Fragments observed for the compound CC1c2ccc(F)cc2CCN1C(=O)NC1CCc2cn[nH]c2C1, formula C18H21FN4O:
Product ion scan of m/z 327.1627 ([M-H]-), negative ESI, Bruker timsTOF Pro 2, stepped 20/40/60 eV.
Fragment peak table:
119.0617 9
148.0562 9
162.0682 73
207.0942 11
327.1622 100
CCS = 178.7
